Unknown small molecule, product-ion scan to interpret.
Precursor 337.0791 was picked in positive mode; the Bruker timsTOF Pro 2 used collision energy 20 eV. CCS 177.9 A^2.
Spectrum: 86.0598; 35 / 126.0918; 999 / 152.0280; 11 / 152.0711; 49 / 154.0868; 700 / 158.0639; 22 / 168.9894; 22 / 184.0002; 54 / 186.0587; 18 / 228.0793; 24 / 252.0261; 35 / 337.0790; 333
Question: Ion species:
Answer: [M+H]+
Question: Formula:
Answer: C14H16N4O2S2
Question: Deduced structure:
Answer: CCC(C(=O)Nc1nc(-c2ccsc2)ns1)N1CCCC1=O
Question: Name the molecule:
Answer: 2-(2-oxopyrrolidin-1-yl)-N-[3-(thiophen-3-yl)-1,2,4-thiadiazol-5-yl]butanamide
